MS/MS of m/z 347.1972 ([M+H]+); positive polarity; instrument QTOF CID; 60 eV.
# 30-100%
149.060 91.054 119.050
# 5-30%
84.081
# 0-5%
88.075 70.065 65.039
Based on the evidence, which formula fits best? C19H26N2O4. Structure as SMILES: N1(C(=O)C(C)c2ccc3c(c2)OCO3)CCC(N2CCC(O)C2)CC1.
